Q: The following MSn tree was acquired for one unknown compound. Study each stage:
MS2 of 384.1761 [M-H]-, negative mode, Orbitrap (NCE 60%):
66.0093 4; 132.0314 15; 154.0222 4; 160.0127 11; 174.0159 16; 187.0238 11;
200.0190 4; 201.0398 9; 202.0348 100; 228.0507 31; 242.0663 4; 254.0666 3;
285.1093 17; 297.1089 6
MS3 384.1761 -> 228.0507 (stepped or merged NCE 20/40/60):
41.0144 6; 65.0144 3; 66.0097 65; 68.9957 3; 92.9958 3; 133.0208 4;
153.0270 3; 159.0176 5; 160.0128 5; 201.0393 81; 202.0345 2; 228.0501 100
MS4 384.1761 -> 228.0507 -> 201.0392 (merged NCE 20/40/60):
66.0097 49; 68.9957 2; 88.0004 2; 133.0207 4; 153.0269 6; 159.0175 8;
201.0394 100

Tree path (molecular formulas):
C16H21F3N7O- -(C8H16N2O)-> C8H5F3N5- -(CHN)-> C7H4F3N4-
{"formula": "C16H22F3N7O", "smiles": "CCCNC(=O)CN1CCC(Nc2cc(C(F)(F)F)nc3ncnn23)CC1"}
